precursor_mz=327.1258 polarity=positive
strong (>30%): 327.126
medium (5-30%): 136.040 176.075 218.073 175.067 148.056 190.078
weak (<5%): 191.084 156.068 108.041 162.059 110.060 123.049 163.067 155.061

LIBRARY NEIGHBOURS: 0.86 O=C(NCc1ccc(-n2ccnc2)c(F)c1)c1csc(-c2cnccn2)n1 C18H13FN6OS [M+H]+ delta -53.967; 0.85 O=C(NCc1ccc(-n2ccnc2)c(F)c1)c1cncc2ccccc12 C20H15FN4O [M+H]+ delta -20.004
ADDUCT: [M+H]+
CANDIDATE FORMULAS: C11H20ClF5N2O (+0.3 ppm), C17H15FN4O2 (+1.9 ppm), C12H24ClN2O4P (+7.1 ppm), C14H19FN4O2S (-8.4 ppm); 55 CHNOPSFCl formulas within 10 ppm
FORMULA: C17H15FN4O2
SMILES: c1cncn1-c1ccc(CNC(=O)c2cccn(C)c2=O)cc1F
INSTRUMENT: Bruker timsTOF Pro 2
COLLISION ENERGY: 20/40/60 eV combined
CCS: 185.8
